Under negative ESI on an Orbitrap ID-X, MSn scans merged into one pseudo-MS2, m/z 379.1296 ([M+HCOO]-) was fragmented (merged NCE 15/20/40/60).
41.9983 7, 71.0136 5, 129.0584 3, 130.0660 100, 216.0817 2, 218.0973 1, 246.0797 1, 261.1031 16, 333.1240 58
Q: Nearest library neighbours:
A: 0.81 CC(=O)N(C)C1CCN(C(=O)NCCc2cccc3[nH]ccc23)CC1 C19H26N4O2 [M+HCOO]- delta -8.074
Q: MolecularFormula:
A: C20H18N2O3
Q: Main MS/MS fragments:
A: 333.1240 C20H17N2O3-; 261.1031 C17H13N2O-; 130.0660 C9H8N-; 129.0584 C9H7N-; 71.0136 C3H3O2-; 41.9983 CNO-
Q: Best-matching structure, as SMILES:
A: Cc1[nH]c2ccccc2c1C1c2ccccc2C(=O)N1CCC(=O)O
